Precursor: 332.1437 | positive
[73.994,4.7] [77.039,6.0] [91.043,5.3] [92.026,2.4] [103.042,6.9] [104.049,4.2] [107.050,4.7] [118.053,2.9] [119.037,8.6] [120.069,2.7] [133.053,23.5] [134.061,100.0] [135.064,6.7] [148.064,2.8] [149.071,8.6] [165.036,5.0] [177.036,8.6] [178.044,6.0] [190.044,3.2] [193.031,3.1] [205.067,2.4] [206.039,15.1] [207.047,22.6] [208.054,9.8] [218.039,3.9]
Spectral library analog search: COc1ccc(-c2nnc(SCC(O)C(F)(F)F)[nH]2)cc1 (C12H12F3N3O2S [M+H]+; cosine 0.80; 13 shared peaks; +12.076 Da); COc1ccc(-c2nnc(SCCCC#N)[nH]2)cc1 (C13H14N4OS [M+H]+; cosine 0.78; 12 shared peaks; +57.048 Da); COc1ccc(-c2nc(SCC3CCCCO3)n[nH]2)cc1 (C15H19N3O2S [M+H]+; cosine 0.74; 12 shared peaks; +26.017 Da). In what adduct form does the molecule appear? [M+H]+. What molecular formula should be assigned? C17H21N3O2S. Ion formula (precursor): C17H22N3O2S+. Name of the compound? 3-(3-methoxyphenyl)-5-(oxan-4-ylsulfanyl)-4-(prop-2-en-1-yl)-4H-1,2,4-triazole. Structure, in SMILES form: C=CCn1c(SC2CCOCC2)nnc1-c1cccc(OC)c1. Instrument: Bruker timsTOF Pro 2. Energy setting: 60 eV. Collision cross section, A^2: 181.7.
